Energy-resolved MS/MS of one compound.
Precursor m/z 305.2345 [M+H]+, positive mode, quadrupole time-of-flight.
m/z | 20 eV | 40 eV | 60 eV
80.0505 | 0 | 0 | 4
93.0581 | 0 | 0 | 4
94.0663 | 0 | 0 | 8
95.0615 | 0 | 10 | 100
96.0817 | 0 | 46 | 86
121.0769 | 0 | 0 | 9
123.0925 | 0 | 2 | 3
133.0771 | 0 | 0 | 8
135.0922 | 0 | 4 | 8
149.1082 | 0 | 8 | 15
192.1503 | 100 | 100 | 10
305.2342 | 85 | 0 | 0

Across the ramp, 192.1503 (C11H18N3+) is the base peak at the low end and 95.0615 (C5H7N2+) at the high end.
fragments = 192.1503 C11H18N3+; 149.1082 C9H13N2+; 96.0817 C6H10N+; 95.0615 C5H7N2+
formula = C17H28N4O
smiles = CC(C(=O)NC1CCCC1)N1CCC(c2ccnn2C)CC1
name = N-cyclopentyl-2-[4-(1-methyl-1H-pyrazol-5-yl)piperidin-1-yl]propanamide
